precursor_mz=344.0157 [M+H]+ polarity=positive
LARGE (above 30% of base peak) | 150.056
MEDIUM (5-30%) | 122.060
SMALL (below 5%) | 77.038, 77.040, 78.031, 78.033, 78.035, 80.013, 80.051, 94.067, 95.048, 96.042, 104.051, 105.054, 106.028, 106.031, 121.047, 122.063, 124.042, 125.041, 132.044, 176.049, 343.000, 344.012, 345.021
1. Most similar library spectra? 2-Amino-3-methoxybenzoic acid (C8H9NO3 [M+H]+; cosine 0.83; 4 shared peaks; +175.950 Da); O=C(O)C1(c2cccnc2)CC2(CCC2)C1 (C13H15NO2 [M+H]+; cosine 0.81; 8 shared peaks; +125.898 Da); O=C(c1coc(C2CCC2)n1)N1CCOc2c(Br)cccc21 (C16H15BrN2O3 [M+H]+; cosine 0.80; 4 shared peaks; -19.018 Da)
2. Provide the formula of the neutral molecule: C14H11ClFNO4S
3. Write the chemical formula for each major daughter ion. 122.060 C7H8NO+
4. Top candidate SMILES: O=S(=O)(Nc1ccc2c(c1)OCCO2)c1ccc(Cl)cc1F
5. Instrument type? Bruker timsTOF Pro 2
6. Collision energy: stepped 20/40/60 eV
7. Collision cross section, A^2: 171.5
